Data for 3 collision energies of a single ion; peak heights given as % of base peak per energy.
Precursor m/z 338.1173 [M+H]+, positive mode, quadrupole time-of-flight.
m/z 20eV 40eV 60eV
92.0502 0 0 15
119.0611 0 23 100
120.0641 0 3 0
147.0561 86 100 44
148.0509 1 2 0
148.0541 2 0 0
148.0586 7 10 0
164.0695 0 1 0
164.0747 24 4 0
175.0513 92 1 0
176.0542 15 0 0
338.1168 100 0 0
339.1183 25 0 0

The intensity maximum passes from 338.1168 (C15H20N3O4S+) at low energy to 119.0611 (C7H7N2+) at high energy.
1. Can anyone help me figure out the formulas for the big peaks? 175.0513 C9H7N2O2+; 164.0747 C6H14NO2S+; 147.0561 C8H7N2O+; 119.0611 C7H7N2+; 92.0502 C6H6N+
2. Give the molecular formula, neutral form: C15H19N3O4S
3. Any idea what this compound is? 7-methyl-4-[2-(2-oxo-2,3-dihydro-1H-1,3-benzodiazol-1-yl)acetyl]-1lambda6,4-thiazepane-1,1-dione
4. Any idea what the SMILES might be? CC1CCN(C(=O)Cn2c(=O)[nH]c3ccccc32)CCS1(=O)=O
